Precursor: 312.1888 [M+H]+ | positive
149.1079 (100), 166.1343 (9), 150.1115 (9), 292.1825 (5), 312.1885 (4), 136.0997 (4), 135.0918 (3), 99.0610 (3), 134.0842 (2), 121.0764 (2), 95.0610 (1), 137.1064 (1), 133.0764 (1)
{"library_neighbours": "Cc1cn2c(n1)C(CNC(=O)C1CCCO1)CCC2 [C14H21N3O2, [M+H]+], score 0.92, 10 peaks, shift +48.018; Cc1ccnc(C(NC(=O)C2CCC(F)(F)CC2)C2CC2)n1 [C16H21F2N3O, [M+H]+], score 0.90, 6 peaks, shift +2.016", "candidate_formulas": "C11H21N9O2 (-1.0 ppm), C16H23F2N3O (+1.9 ppm), C13H27F2N3OS (-8.9 ppm); 18 CHNOPSFCl formulas within 10 ppm", "formula": "C16H23F2N3O", "fragments": "292.1825 C16H23FN3O+, 166.1343 C9H16N3+, 149.1079 C9H13N2+, 136.0997 C8H12N2+, 135.0918 C8H11N2+", "smiles": "C(NC(=O)C1CCCC(F)(F)C1)C1CCCn2cc(C)nc21", "instrument": "Bruker timsTOF Pro 2", "collision_energy": "40 eV", "ccs": "172.9"}
